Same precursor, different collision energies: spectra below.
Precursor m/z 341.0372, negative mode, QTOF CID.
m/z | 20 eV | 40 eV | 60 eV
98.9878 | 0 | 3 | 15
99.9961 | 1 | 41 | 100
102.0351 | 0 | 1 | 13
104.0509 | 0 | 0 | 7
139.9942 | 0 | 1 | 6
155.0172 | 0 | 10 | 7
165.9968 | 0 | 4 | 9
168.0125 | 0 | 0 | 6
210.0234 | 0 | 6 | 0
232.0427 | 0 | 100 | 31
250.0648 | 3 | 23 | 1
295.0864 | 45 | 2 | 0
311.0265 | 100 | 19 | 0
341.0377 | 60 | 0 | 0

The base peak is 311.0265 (C13H12ClN2O3S-) when the collision energy is low and 99.9961 (C4H3ClN-) when it is high.
PRECURSOR_TYPE:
[M-H]-
Q: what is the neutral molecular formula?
C14H15ClN2O4S
Structural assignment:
O=C(NCc1ccc(S(=O)(=O)CCO)cc1)c1cc(Cl)c[nH]1
